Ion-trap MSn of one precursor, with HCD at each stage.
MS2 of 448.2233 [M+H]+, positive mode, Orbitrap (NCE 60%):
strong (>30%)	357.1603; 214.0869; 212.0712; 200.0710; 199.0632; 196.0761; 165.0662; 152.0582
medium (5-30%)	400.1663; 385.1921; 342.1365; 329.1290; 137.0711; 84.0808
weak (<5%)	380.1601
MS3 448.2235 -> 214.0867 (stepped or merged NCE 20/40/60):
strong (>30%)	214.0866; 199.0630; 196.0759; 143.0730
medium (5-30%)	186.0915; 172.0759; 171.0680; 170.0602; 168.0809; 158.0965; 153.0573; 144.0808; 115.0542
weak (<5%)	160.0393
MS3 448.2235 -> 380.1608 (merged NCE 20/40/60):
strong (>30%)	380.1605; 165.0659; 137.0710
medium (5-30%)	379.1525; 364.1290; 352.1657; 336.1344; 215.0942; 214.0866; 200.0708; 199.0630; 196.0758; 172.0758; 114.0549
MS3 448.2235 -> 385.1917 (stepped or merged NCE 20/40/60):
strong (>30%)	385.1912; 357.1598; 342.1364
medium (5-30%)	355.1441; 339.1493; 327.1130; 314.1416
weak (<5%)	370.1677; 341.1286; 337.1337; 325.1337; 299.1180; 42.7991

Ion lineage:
C26H30N3O4+ -(C13H18N2O2)-> C13H12NO2+
C26H30N3O4+ -(C5H8)-> C21H22N3O4+
C26H30N3O4+ -(CH5NO2)-> C25H25N2O2+
FORMULA	C26H29N3O4
CLASS	1-benzopyrans
SMILES	CC1(C)C2=Nc3c(ccc4c3C=CC(C)(C)O4)C2(O)CC23NC(=O)C4(CCCN4C2=O)CC13
NAME	Taichunamide H
